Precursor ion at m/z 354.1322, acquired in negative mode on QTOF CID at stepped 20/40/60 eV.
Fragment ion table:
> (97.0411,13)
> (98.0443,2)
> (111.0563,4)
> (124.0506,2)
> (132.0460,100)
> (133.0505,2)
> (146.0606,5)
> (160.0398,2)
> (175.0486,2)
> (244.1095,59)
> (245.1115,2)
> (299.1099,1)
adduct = [M-H]-
formula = C16H17N7O3
smiles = Cc1ccc2oc(C(=O)N3CCN(C(=O)Cn4cnnn4)CC3)cc2n1
